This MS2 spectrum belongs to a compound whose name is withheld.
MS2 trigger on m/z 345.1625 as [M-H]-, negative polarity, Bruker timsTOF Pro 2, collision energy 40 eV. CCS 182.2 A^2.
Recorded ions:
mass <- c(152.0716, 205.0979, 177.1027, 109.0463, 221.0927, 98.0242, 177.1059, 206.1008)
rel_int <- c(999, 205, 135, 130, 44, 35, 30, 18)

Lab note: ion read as [M-H]-, so M = 345.1625 + 1.0073 = 346.1698 Da.
Elemental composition C19H23FN2O3 (+1.5 ppm, RDBE 9), picked from 55 formulas within 10 ppm.
Assigned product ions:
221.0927 C11H13N2O3-, loss of C8H9F
205.0979 C11H13N2O2-, loss of C8H9FO
177.1027 C10H13N2O-, loss of C9H9FO2
152.0716 C8H10NO2-, loss of C11H12FNO
109.0463 C7H6F-, loss of C12H16N2O3
98.0242 C4H4NO2-, loss of C15H18FNO
Matched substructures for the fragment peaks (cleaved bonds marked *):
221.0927 *NC(=O)C(C)N1C(=O)C2CCCCC2C1=O
152.0716 *N1C(=O)C2CCCCC2C1=O
109.0463 *Cc1cccc(F)c1
Structure: CC(C(=O)NCCc1cccc(F)c1)N1C(=O)C2CCCCC2C1=O (C19H23FN2O3).
